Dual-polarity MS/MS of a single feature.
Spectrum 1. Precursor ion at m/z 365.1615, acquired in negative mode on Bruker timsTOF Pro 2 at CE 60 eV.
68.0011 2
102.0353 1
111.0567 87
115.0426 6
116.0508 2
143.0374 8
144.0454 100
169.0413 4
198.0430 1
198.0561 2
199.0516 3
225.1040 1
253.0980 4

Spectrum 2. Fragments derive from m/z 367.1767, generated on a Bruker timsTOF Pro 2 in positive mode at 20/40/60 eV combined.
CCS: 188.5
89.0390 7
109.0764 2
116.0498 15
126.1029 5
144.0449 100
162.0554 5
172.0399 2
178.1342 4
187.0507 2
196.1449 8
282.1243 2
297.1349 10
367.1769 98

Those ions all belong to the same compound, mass 366.1688 from 365.1615 as [M-H]-, 366.1694 from 367.1767 as [M+H]+.
Anyone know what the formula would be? C20H22N4O3
Fragment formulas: from the [M+H]+ precursor, 297.1349 C16H17N4O2+; 196.1449 C10H18N3O+; 144.0449 C9H6NO+; 126.1029 C6H12N3+; 116.0498 C8H6N+
Can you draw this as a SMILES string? o1nc(C2CCCN(C(=O)c3cc(=O)c4ccccc4[nH]3)C2)nc1C(C)C
